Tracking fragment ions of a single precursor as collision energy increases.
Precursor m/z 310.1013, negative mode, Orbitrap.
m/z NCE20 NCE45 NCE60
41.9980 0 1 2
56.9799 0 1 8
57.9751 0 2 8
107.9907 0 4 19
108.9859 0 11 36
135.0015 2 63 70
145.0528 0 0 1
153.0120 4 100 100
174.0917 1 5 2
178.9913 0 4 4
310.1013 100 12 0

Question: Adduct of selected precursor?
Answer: [M-H]-
Question: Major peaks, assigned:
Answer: 135.0015 C6H3N2S-
Question: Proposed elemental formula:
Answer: C17H17N3OS
Question: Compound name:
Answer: N-[2-(butan-2-yl)phenyl]-2,1,3-benzothiadiazole-5-carboxamide
Question: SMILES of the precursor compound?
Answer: CCC(C)c1ccccc1NC(=O)c1ccc2nsnc2c1
